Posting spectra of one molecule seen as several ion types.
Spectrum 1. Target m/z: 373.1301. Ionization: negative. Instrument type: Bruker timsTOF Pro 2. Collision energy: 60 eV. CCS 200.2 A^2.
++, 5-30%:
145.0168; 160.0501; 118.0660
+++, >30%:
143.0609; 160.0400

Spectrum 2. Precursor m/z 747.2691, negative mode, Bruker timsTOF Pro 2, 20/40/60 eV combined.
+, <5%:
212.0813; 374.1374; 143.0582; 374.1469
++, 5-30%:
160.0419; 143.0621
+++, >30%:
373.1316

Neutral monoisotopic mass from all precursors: 374.1374 from 373.1301 as [M-H]-; 374.1382 from 747.2691 as [2M-H]-.
Anyone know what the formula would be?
C21H18N4O3
Key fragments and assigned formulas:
from the [2M-H]- precursor, 373.1316 C21H17N4O3-; 212.0813 C12H10N3O-; 160.0419 C9H6NO2-; 143.0621 C9H7N2-
Output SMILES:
N1(C)C(=O)c2ccc(C(=O)NC(C)c3ccc(-n4ccnc4)cc3)cc2C1=O
